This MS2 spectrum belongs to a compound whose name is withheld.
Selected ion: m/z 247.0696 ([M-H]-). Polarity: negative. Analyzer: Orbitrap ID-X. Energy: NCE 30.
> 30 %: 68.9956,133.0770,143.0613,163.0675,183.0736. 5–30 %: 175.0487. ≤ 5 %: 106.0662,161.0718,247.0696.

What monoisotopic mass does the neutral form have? 248.0773
Precursor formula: C10H10F3N2O2-
Which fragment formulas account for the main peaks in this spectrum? 183.0736 C9H9F2N2-, 163.0675 C9H8FN2-, 68.9956 CF3-
Neutral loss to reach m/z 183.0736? CHFO2
Formula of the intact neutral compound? C10H11F3N2O2
What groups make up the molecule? carboxylic acid, pyrazole, trifluoromethyl
Compound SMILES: CC(C(=O)O)n1nc(C(F)(F)F)c2c1CCC2
